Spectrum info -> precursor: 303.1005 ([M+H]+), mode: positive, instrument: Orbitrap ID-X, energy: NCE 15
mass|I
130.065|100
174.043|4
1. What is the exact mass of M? 302.0934
2. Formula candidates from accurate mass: C15H15ClN4O (-0.7 ppm), C15H14F4O2 (+0.8 ppm), C7H19ClN6O3S (+1.4 ppm), C7H17Cl2FN8 (-1.7 ppm), C14H19ClO5 (+3.7 ppm); 28 CHNOPSFCl formulas within 5 ppm
3. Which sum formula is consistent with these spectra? C15H15ClN4O
4. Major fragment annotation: 174.043 C6H9ClN3O+, 130.065 C9H8N+
5. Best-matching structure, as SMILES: CCn1cc(Cl)c(C(=O)NCc2cc3ccccc3[nH]2)n1
6. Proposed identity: 4-chloro-1-ethyl-N-(1H-indol-2-ylmethyl)-1H-pyrazole-3-carboxamide
